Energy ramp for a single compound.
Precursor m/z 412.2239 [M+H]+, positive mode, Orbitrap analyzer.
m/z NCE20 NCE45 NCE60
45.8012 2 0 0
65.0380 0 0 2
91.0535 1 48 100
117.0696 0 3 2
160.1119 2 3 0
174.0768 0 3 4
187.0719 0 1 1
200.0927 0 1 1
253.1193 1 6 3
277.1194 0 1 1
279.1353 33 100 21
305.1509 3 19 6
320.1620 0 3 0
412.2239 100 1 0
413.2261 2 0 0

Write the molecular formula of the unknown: C24H25N7
Best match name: N-benzyl-2-(4-benzylpiperazin-1-yl)pteridin-4-amine
Suggested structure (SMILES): c1ccc(CNc2nc(N3CCN(Cc4ccccc4)CC3)nc3nccnc23)cc1
